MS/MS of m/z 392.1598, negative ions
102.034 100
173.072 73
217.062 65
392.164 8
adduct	[M-H]-
candidate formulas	C12H24ClF4N7O (+1.0 ppm), C12H21F2N9O4 (-3.5 ppm), C22H23N3O4 (-4.5 ppm), C13H25FN7O4P (-4.8 ppm), C15H25F2N5O3S (+6.3 ppm); 100 CHNOPSFCl formulas within 10 ppm
formula	C22H23N3O4
smiles	CCc1cccc(C)c1NC(=O)COC(=O)c1nn(CC)c(=O)c2ccccc12
instrument	Bruker timsTOF Pro 2
collision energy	stepped 20/40/60 eV
ccs	209.5
